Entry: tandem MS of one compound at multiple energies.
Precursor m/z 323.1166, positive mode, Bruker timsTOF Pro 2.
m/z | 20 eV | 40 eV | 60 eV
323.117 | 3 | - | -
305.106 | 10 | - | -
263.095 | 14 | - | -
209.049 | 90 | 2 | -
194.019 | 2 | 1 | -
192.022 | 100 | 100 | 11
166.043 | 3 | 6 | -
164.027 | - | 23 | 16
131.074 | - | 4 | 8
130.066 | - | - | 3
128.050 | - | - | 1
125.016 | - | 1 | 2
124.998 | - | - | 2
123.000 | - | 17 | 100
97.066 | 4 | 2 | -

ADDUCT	[M+H]+
FRAGMENTS	263.095 C14H16ClN2O+, 209.049 C10H10ClN2O+, 192.022 C10H7ClNO+, 164.027 C9H7ClN+
FORMULA	C16H19ClN2O3
SMILES	CCC(C)(CC(=O)O)NC(=O)c1c(Cl)c2ccccc2n1C
